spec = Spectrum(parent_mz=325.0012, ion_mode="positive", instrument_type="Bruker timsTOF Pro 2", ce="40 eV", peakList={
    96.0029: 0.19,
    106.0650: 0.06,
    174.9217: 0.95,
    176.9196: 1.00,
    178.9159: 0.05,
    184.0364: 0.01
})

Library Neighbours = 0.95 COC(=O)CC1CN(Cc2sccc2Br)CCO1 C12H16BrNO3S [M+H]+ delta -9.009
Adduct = [M+H]+
Formula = C13H13BrN2OS
Smiles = NC(=O)C(NCc1csc(Br)c1)c1ccccc1
